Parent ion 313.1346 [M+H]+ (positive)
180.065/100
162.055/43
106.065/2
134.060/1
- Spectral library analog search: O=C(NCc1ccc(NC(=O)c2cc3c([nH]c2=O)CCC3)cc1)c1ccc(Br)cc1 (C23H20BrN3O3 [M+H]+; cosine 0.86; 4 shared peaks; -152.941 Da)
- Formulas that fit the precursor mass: C11H25N2O4PS (+0.2 ppm), C18H17FN2O2 (-0.3 ppm), C10H21FN4O4S (+1.8 ppm), C13H17F5N2O (+3.9 ppm), C14H26Cl2O3 (+4.6 ppm); 21 CHNOPSFCl formulas within 5 ppm
- Empirical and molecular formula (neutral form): C18H17FN2O2
- State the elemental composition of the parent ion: C18H18FN2O2+
- Report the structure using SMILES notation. O=C(c1ccc(C2CC2)[nH]c1=O)N1CCCc2cc(F)ccc21
- Instrument: Orbitrap ID-X
- CE: NCE 30
